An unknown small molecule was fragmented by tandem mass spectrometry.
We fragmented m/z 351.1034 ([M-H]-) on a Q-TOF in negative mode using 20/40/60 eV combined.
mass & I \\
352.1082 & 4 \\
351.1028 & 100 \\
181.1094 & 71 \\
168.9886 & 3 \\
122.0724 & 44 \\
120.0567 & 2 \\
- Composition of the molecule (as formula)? C16H18ClFN4O2
- Detected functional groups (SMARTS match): amide, benzene ring, aryl fluoride, aryl chloride
- 2D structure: Cc1n[nH]c(C2CCC(CNC(=O)Cc3ccc(F)cc3Cl)O2)n1
- What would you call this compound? 2-(2-chloro-4-fluorophenyl)-N-{[(2R,5S)-5-(3-methyl-1H-1,2,4-triazol-5-yl)oxolan-2-yl]methyl}acetamide
